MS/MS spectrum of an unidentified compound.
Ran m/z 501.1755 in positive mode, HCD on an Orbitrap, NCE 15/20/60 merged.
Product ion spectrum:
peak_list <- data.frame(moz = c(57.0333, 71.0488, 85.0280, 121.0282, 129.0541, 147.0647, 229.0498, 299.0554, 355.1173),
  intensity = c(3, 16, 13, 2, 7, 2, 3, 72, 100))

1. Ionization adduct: [M+H]+
2. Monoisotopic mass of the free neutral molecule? 500.1682
3. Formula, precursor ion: C26H29O10+
4. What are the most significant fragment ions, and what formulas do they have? 355.1173 C20H19O6+; 299.0554 C16H11O6+; 129.0541 C6H9O3+; 85.0280 C4H5O2+; 71.0488 C4H7O+
5. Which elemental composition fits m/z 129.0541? C6H9O3+
6. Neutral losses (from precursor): C6H10O4 (an anhydro-deoxyhexose) to 355.1173
7. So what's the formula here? C26H28O10
8. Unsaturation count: 13
9. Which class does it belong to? Phenylpropanoids and polyketides > Flavonoids
10. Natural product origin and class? Shikimates and Phenylpropanoids; Flavonoids; Flavonols
11. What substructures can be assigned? phenol; alcohol; glycoside; benzene ring; prenyl
12. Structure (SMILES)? CC(C)=CCc1c(O)cc(O)c2c(=O)c(OC3OC(C)C(O)C(O)C3O)c(-c3ccc(O)cc3)oc12
13. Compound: Baohuoside II
14. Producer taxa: Epimedium sagittatum, Epimedium wushanense, Epimedium pubescens, Epimedium grandiflorum, among others
